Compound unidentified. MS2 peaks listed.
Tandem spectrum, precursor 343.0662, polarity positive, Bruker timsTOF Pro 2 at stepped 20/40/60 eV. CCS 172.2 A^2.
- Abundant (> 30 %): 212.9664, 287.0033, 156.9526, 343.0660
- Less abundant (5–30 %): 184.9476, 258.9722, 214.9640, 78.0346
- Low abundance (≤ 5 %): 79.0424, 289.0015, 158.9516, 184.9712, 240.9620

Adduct [M+H]+ -> M = 343.0662 - 1.0073 = 342.0589 Da
Allowing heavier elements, C14H19BrN2O3 fits at +3.0 ppm (RDBE 6).
How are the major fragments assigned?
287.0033 C10H12BrN2O3+, loss of butene (C4H8)
258.9722 C8H8BrN2O3+, loss of C6H12
212.9664 C7H6BrN2O+, loss of C7H14O2
184.9712 C6H6BrN2+, loss of C8H14O3
184.9476 C6H4BrNO+, loss of C8H16NO2
156.9526 C5H4BrN+, loss of C9H16NO3
79.0424 C5H5N+, loss of C9H15BrNO3
78.0346 C5H4N+, loss of C9H16BrNO3
Substructures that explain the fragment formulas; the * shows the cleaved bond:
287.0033 *N(CC(=O)OCC)C(=O)c1ccncc1Br
258.9722 *OC(=O)CN(*)C(=O)c1ccncc1Br
212.9664 *CN(*)C(=O)c1ccncc1Br
184.9476 *C(=O)c1ccncc1Br
The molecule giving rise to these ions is N(CC(=O)OCC)(C(=O)c1ccncc1Br)C(C)(C)C (C14H19BrN2O3).
